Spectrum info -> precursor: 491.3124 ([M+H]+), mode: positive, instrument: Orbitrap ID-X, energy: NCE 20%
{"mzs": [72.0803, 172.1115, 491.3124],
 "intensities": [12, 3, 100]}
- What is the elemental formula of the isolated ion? C28H39N6O2+
- Assignment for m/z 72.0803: C4H10N+
- Formula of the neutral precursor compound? C28H38N6O2
- Assign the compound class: Organoheterocyclic compounds > Piperidines > Benzylpiperidines
- Functional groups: methoxy, tertiary amine, benzene ring, piperidine, pyrimidine
- Elucidated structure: COc1cc2nc(N3CCCN(C)CC3)nc(NC3CCN(Cc4ccccc4)CC3)c2cc1OC
